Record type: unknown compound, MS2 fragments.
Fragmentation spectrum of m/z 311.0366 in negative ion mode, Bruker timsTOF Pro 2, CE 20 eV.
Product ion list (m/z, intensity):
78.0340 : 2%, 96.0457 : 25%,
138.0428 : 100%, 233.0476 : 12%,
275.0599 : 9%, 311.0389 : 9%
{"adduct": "[M-H]-", "formula": "C14H14Cl2N2O2", "smiles": "Cc1cc(CC(=O)NC(C)c2ccc(Cl)cc2Cl)no1"}
